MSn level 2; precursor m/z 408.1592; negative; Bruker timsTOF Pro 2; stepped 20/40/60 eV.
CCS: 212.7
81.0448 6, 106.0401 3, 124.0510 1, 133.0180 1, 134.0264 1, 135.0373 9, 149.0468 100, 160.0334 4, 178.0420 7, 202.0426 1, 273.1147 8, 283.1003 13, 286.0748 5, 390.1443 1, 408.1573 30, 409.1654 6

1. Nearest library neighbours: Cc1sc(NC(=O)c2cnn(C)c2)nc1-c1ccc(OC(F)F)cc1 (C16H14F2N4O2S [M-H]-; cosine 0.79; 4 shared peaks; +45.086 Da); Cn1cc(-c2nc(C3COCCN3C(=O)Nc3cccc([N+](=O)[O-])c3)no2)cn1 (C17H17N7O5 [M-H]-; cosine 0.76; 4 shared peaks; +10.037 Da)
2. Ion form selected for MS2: [M-H]-
3. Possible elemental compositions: C17H29FNO7P (-0.2 ppm), C20H20FN7O2 (+0.6 ppm), C10H26F3N9OS2 (+2.7 ppm), C25H22F3NO (+2.8 ppm); 125 CHNOPSFCl formulas within 10 ppm
4. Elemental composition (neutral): C20H20FN7O2
5. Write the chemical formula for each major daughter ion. 286.0748 C13H9FN5O2-, 178.0420 C8H5FN3O-, 160.0334 C8H3FN3-, 149.0468 C6H5N4O-, 135.0373 C7H4FN2-, 81.0448 C4H5N2-
6. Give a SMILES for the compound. Cn1cc(-c2nc(C3CCCCCN3C(=O)c3cc(F)cc4[nH]cnc34)no2)cn1
